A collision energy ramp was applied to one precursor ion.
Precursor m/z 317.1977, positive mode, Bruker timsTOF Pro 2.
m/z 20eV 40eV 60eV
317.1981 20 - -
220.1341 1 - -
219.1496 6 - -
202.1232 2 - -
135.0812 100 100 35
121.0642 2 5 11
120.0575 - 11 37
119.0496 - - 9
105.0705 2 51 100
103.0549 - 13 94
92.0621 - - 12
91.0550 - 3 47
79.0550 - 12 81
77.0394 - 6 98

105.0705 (C8H9+) becomes the base peak at high energy, while 135.0812 (C9H11O+) holds that role at low energy.
1. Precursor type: [M+H]+
2. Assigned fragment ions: 135.0812 C9H11O+; 120.0575 C6H6N3+; 105.0705 C8H9+; 103.0549 C8H7+; 91.0550 C7H7+; 79.0550 C6H7+; 77.0394 C6H5+
3. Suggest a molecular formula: C17H24N4O2
4. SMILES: CCCC(=O)Nc1nnn(CCc2ccc(OC)cc2)c1CC
